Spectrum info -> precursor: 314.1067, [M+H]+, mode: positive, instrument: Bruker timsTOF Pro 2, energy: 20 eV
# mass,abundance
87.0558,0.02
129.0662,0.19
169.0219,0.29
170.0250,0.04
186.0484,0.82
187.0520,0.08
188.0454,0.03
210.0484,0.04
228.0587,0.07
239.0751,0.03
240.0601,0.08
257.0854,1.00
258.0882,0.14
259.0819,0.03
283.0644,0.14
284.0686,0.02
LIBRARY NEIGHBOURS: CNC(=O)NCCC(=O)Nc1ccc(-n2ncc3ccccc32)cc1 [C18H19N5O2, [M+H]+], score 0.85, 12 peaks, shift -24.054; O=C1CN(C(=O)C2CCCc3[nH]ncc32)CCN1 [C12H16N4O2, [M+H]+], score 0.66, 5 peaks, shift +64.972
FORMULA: C14H17ClFN3O2
FRAGMENTS: 257.0854 C12H15ClFN2O+, 186.0484 C9H10ClFN+, 169.0219 C9H7ClF+
SMILES: CNC(=O)NCCC(=O)NC1CC1c1ccc(Cl)c(F)c1
